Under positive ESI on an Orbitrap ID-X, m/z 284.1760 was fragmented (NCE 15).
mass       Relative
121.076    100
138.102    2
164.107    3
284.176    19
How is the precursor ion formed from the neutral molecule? [M+H]+. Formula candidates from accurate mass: C17H21N3O (+0.9 ppm), C7H19F2N9O (+2.3 ppm), C14H22FN3O2 (-3.1 ppm), C9H25N5O3S (+3.2 ppm), C15H26NO2P (-4.9 ppm); 6 CHNOPSFCl formulas within 5 ppm. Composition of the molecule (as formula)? C17H21N3O. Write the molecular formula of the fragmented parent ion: C17H22N3O+. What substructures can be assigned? amide; benzene ring; pyrazole. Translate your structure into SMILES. N(C(=O)Cc1cccc(CC)c1)C1CCCc2cn[nH]c21.
